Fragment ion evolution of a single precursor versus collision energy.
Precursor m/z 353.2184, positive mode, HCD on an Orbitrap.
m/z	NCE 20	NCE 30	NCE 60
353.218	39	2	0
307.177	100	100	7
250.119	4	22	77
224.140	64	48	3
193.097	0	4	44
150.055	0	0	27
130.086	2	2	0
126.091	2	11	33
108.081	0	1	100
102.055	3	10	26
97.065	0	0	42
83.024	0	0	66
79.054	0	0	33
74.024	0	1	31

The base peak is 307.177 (C15H23N4O3+) when the collision energy is low and 108.081 (C7H10N+) when it is high.
How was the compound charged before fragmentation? [M+H]+. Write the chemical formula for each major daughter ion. 307.177 C15H23N4O3+, 250.119 C12H16N3O3+, 224.140 C11H18N3O2+, 193.097 C10H13N2O2+, 150.055 C8H8NO2+, 126.091 C7H12NO+, 108.081 C7H10N+, 102.055 C4H8NO2+. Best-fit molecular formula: C17H28N4O4. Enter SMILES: CCOCCCNC(=O)N1CC(c2nc(C)no2)C2(CCOCC2)C1.
